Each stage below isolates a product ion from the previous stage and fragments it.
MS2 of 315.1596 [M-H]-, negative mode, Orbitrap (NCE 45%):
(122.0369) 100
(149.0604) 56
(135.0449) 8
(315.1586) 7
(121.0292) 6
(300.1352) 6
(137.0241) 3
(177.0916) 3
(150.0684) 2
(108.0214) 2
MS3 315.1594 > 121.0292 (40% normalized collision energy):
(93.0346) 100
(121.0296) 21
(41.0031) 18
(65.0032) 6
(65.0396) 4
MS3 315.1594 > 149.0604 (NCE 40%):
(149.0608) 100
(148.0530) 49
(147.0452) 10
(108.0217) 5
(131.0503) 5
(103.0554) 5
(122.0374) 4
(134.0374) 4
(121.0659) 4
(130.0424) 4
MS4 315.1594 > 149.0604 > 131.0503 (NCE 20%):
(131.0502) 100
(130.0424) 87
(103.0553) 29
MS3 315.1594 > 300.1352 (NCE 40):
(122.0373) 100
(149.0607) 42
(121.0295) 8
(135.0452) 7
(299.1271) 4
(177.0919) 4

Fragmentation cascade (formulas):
C19H23O4- -(C12H18O2)-> C7H5O2-
C19H23O4- -(C10H14O2)-> C9H9O2- -(H2O)-> C9H7O-
C19H23O4- -(CH3)-> C18H20O4-
Anyone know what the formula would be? C19H24O4
Which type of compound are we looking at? Dibenzylbutane lignans
SMILES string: COc1cc(CC(C)C(C)Cc2ccc(O)c(O)c2)ccc1O
